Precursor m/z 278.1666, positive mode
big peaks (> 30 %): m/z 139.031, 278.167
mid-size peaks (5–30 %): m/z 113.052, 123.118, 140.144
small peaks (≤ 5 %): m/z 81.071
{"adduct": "[M+H]+", "formula": "C15H20FN3O", "fragments": "140.144 C9H18N+; 139.031 C6H4FN2O+; 113.052 C5H6FN2+", "smiles": "O=C(Nc1ccc(F)nc1)NC1CCCC(C2CC2)C1", "instrument": "Bruker timsTOF Pro 2", "collision_energy": "20 eV", "ccs": "175.6"}
